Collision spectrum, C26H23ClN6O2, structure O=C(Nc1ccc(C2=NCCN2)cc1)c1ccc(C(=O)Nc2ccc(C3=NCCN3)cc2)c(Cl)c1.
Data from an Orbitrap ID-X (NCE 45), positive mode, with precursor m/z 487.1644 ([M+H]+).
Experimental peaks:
44.049 (100), 163.086 (68), 444.122 (72)
